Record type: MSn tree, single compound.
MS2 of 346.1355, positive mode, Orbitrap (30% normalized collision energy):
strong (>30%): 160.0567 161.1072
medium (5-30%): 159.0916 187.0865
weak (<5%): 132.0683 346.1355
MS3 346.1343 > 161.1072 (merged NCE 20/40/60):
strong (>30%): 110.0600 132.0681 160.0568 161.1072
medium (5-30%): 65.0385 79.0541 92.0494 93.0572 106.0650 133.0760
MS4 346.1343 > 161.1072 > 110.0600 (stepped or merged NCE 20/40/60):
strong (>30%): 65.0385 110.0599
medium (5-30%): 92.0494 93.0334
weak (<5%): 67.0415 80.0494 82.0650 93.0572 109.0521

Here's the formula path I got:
C18H18F2N3O2+ -(C8H5F2NO2)-> C10H13N2+
- Anyone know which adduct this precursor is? [M+H]+
- Elemental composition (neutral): C18H17F2N3O2
- Enter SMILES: CCn1cc(NC(=O)Nc2ccc(OC(F)F)cc2)c2ccccc21
